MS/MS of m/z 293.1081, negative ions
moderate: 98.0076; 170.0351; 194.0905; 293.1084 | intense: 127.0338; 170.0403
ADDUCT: [M-H]-
FORMULA: C13H18N4O2S
SMILES: Cc1ncsc1CNC(=O)NC(C)c1c(C)noc1C
INSTRUMENT: Bruker timsTOF Pro 2
COLLISION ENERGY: 20 eV
CCS: 170.8
